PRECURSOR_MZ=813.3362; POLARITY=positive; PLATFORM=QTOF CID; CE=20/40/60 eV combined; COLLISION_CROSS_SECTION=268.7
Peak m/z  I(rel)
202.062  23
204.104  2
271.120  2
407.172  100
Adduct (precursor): [2M+H]+
Based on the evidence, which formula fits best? C22H22N4O4
How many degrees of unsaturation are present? 14
What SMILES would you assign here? Cn1cc(-n2cc(C(=O)N3CCCC3c3cccc4c3OCCO4)ccc2=O)cn1
